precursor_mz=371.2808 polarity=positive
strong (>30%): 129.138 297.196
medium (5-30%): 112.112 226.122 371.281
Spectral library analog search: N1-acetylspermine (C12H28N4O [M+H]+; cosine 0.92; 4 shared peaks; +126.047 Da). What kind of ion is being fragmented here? [M+H]+. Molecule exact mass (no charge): 370.2733. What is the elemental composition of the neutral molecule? C22H34N4O. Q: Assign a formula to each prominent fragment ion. 297.196 C19H25N2O+, 226.122 C15H16NO+, 129.138 C7H17N2+, 112.112 C7H14N+. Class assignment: Benzenoids > Naphthalenes. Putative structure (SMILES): NCCCNCCCCNCCCNC(=O)Cc1cccc2ccccc12. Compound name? Naspm. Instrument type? Orbitrap ID-X. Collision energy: NCE 20%.
